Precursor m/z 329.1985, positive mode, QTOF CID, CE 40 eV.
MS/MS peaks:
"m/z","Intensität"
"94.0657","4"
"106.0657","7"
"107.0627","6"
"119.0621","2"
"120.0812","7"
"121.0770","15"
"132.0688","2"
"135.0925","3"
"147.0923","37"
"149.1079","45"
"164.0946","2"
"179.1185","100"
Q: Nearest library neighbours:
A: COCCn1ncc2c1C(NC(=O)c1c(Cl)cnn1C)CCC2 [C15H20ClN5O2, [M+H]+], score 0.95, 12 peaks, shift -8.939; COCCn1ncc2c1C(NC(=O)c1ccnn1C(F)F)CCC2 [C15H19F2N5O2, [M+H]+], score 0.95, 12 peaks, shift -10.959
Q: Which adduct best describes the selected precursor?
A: [M+H]+
Q: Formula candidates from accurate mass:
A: C12H30Cl2N6 (+1.0 ppm), C16H29N2O3P (-1.1 ppm), C18H24N4O2 (+4.0 ppm), C14H30ClFN2O3 (-5.1 ppm), C17H28O6 (+8.0 ppm); 27 CHNOPSFCl formulas within 10 ppm
Q: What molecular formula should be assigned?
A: C18H24N4O2
Q: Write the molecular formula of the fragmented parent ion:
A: C18H25N4O2+
Q: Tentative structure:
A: COCCn1ncc2c1C(NC(=O)c1[nH]ccc1C1CC1)CCC2
